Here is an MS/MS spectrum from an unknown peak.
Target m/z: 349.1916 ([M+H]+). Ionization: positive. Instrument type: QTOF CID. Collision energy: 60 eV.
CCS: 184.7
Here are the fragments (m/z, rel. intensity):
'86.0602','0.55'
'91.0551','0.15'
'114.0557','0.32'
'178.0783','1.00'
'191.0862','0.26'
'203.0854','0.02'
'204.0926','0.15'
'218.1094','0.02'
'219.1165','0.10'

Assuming [M+H]+, subtracting the adduct gives 349.1916 - 1.0073 = 348.1843 Da for the neutral.
Mass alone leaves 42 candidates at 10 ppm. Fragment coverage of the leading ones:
C15H24N8S -0.4 ppm, 76%
C22H24N2O2 +1.6 ppm, 100%
C15H21FN8O +6.0 ppm, 90%
C17H22F2N6 -8.8 ppm, 77%
C18H20N8 +9.3 ppm, 88%
C22H24N2O2 was retained as the molecular formula: +1.6 ppm, RDBE 12, best fragment agreement.
With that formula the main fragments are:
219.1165 C17H15+, loss of C5H10N2O2
204.0926 C16H12+, loss of C6H13N2O2
191.0862 C15H11+, loss of C7H14N2O2
178.0783 C14H10+, loss of C8H15N2O2
114.0557 C5H8NO2+, loss of C17H17N
91.0551 C7H7+, loss of C15H18N2O2; benzyl/tropylium
86.0602 C4H8NO+, loss of C18H17NO
Substructures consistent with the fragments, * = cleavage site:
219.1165 *CC1CC2c3ccccc3C1c1ccccc12
204.0926 *C1CC2c3ccccc3C1c1ccccc12
191.0862 *CC1c2ccccc2C(*)c2ccccc21
178.0783 *C1c2ccccc2C(*)c2ccccc21
The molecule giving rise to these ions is CC(=O)N(C)CC(=O)NCC1CC2c3ccccc3C1c1ccccc12 (C22H24N2O2).
